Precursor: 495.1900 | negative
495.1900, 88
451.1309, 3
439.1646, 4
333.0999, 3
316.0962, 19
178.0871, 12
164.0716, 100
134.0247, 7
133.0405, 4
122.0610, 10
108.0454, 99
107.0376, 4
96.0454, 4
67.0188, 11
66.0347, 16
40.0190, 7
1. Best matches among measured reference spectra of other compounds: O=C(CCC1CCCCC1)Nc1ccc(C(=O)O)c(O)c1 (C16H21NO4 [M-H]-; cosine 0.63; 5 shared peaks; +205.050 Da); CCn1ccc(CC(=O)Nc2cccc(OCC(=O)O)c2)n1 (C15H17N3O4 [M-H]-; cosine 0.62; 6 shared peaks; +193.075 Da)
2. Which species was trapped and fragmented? [M-H]-
3. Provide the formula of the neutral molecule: C25H29ClN6O3
4. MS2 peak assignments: 316.0962 C15H15ClN5O-, 164.0716 C9H10NO2-, 122.0610 C7H8NO-, 108.0454 C6H6NO-, 66.0347 C4H4N-
5. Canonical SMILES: CCC(=O)Nc1cccc(Oc2nc(Nc3ccc(N4CCN(C)CC4)cc3OC)ncc2Cl)c1
6. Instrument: Orbitrap ID-X, MSn scans merged into one pseudo-MS2
7. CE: stepped or merged NCE 20/40/45/60
